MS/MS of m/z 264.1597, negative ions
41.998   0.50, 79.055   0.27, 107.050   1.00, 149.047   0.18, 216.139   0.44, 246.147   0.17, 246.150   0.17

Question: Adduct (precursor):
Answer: [M-H]-
Question: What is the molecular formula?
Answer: C15H23NO3
Question: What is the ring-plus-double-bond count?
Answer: 5
Question: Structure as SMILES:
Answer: CC1CCC(NC(=O)C2CC=CCC2C(=O)O)CC1
Question: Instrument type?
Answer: Orbitrap ID-X
Question: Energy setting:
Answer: NCE 60
